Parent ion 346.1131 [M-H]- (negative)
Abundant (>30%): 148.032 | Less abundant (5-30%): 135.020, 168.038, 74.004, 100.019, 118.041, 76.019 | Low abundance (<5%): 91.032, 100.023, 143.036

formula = C16H15F2N5O2
precursor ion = C16H14F2N5O2-
fragments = 168.038 C7H4F2N3-; 148.032 C7H3FN3-; 135.020 C6H3N2O2-; 118.041 C6H4N3-; 100.019 C7H2N-; 76.019 C5H2N-
smiles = c1cnc(OC(C)C)c(NC(=O)c2ccc3nnc(C(F)F)n3c2)c1
instrument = Bruker timsTOF Pro 2
collision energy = 60 eV
ccs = 180.6
